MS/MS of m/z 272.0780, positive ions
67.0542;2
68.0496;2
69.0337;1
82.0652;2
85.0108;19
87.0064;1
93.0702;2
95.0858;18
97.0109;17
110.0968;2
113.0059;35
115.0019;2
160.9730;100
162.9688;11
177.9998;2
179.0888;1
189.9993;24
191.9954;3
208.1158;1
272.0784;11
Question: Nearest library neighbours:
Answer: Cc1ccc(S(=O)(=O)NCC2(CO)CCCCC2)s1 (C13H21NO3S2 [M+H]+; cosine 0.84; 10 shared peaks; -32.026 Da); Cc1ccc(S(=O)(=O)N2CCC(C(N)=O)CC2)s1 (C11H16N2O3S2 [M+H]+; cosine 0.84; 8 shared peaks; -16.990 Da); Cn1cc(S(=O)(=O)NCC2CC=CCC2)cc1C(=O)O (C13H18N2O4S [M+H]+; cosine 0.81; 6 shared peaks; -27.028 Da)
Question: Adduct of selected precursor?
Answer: [M+H-H2O]+
Question: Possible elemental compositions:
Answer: C11H19Cl2F2NO (+0.4 ppm), C12H19NO3S2 (+2.3 ppm), C14H18Cl2FN (+4.3 ppm); 36 CHNOPSFCl formulas within 10 ppm
Question: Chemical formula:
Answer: C12H19NO3S2
Question: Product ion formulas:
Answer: 189.9993 C6H8NO2S2+, 160.9730 C5H5O2S2+, 97.0109 C5H5S+, 95.0858 C7H11+, 85.0108 C4H5S+
Question: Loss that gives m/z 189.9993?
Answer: C6H10
Question: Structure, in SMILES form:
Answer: Cc1ccc(S(=O)(=O)NCC2CCCCC2O)s1
Question: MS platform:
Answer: Bruker timsTOF Pro 2
Question: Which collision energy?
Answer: stepped 20/40/60 eV
Question: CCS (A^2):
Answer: 161.5
